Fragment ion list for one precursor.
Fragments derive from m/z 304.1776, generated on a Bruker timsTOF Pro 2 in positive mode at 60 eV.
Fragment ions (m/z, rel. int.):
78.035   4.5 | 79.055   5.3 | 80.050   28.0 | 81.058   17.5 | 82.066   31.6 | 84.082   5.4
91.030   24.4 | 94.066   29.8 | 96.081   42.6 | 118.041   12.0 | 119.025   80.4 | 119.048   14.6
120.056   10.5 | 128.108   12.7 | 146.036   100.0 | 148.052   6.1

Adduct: [M+H]+
Formula: C15H21N5O2
Smiles: COC1CC(CN(C)C(=O)c2ccc3nncn3c2)N(C)C1
